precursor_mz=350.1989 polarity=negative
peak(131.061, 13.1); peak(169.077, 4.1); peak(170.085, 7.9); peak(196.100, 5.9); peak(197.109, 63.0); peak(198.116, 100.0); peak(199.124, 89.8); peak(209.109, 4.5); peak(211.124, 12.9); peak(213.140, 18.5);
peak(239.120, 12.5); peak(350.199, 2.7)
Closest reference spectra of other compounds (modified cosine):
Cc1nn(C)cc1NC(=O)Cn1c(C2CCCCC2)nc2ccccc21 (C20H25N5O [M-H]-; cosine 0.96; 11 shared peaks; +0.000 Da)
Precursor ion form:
[M-H]-
Top-ranked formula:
C20H25N5O
SMILES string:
Cc1c(NC(=O)Cn2c(C3CCCCC3)nc3ccccc32)cnn1C
Name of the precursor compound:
2-(2-cyclohexyl-1H-1,3-benzodiazol-1-yl)-N-(1,5-dimethyl-1H-pyrazol-4-yl)acetamide
Instrument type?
Bruker timsTOF Pro 2
CE:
40 eV
CCS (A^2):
193.0
